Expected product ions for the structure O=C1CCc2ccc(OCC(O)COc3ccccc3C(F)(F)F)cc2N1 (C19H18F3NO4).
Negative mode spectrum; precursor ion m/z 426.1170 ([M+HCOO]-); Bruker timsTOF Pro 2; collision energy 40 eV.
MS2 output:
m/z:161.023, height:1000; m/z:162.056, height:212
CCS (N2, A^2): 193.4
